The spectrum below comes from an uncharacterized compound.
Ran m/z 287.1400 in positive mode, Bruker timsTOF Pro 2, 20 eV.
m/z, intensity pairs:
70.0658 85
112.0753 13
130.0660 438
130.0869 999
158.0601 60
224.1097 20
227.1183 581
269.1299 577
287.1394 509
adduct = [M+H]+
formula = C16H18N2O3
smiles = O=C(O)CC1CCCN1C(=O)Cc1c[nH]c2ccccc12
